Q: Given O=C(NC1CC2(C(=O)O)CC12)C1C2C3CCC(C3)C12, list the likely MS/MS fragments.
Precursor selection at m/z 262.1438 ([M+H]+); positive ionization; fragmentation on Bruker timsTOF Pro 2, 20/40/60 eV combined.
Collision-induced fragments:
65.038 55 C5H5+
77.039 152 C6H5+
79.054 309 C6H7+
91.054 46 C7H7+
93.034 262 C6H5O+
93.070 41 C7H9+
107.085 82 C8H11+
110.060 47 C6H8NO+
110.096 40 C7H12N+
117.071 62 C9H9+
135.080 214 C9H11O+
152.108 252 C9H14NO+
216.141 50 C14H18NO+
244.134 999 C15H18NO2+
262.144 585 C15H20NO3+
Collision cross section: 164.9
